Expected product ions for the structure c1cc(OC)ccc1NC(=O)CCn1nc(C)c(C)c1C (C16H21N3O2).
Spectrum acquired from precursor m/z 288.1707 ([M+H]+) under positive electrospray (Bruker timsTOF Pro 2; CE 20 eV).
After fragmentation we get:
intense [> 30 %]: 111.0920 [C6H11N2+]; 165.1030 [C9H13N2O+]; 178.0871 [C10H12NO2+] | moderate [5–30 %]: 160.0764 [C10H10NO+]; 288.1710 [C16H22N3O2+]
